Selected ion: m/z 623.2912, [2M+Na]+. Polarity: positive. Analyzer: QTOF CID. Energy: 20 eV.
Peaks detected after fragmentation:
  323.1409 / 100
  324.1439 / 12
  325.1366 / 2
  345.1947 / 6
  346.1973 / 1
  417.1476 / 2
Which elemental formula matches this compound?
C14H24N2O3S
